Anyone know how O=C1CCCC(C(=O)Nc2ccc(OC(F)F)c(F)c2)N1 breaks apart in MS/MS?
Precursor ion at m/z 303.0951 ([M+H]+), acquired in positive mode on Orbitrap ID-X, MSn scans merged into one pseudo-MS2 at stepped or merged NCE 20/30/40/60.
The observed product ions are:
55.018 632 C3H3O+
55.054 33 C4H7+
70.065 143 C4H8N+
98.060 999 C5H8NO+
303.095 103 C13H14F3N2O3+
